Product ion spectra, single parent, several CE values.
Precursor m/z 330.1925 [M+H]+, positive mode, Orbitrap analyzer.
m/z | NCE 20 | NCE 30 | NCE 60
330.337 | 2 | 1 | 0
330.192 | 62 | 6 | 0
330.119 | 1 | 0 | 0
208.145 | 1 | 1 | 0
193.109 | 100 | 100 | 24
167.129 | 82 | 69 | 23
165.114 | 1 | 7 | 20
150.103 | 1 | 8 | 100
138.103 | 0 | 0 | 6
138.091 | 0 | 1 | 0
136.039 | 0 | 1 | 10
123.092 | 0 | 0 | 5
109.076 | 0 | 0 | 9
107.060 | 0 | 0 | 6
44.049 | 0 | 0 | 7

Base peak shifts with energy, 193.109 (C9H13N4O+) first, then 150.103 (C8H12N3+) at the top of the ramp.
Fragments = 193.109 C9H13N4O+; 167.129 C8H15N4+; 165.114 C8H13N4+; 150.103 C8H12N3+
Formula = C17H23N5O2
Smiles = CCOc1ccccc1NC(=O)NCc1cc(C)nc(N(C)C)n1
